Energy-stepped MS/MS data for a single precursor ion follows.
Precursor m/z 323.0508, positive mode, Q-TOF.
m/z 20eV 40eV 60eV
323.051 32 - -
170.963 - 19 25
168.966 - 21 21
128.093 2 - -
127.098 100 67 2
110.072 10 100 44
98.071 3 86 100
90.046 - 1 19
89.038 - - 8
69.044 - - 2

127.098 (C5H11N4+) dominates at low energy and 98.071 (C4H8N3+) at high energy.
Adduct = [M+H]+
Fragments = 168.966 C7H6Br+; 127.098 C5H11N4+; 110.072 C5H8N3+; 98.071 C4H8N3+; 90.046 C7H6+
Formula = C13H15BrN4O
Smiles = Cc1nnc(CNC(=O)Cc2cccc(Br)c2)n1C
Name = 2-(3-bromophenyl)-N-[(4,5-dimethyl-4H-1,2,4-triazol-3-yl)methyl]acetamide
